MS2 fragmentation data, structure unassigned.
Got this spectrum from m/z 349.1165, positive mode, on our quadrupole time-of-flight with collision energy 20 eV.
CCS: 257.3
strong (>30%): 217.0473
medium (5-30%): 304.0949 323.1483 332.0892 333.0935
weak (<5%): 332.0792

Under [M+H]+, neutral M equals 349.1165 - 1.0073 = 348.1092 Da.
Only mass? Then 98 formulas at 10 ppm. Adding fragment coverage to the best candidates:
C14H21ClN2O6 +1.2 ppm, 96%
C13H21N2O7P +1.7 ppm, 96%
C18H15F3N2O2 +1.9 ppm, 96%
C16H12N8O2 +2.6 ppm, 96%
Fragment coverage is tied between C18H15F3N2O2 and C16H12N8O2; the assignment is C18H15F3N2O2 (+1.9 ppm, RDBE 11).
Sub-formulas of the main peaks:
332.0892 C18H13F3NO2+, loss of ammonia (H3N)
304.0949 C17H13F3NO+, loss of formamide (or NH3 + CO) (CH3NO)
Q: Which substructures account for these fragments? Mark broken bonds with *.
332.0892 *C(=O)C1CC(F)CN1C(=O)c1ccc(-c2ccc(F)cc2)cc1F
304.0949 *C1CC(F)CN1C(=O)c1ccc(-c2ccc(F)cc2)cc1F
The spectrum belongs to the C18H15F3N2O2 compound NC(=O)C1CC(F)CN1C(=O)c1ccc(-c2ccc(F)cc2)cc1F.
